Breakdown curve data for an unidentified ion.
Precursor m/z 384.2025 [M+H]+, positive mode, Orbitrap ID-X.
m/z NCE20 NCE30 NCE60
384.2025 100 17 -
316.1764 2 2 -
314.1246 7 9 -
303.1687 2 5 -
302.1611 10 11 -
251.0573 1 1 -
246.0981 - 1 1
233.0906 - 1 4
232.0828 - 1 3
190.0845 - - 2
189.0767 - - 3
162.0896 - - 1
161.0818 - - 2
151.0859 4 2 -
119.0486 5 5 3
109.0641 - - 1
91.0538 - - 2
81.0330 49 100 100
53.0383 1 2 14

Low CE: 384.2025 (C20H26N5O3+) most intense. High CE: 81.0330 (C5H5O+) most intense.
{"formula": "C20H25N5O3", "smiles": "Cc1c(C)n2c3c(=O)n(CCC(C)C)c(=O)n(C)c3nc2n1Cc1ccco1"}
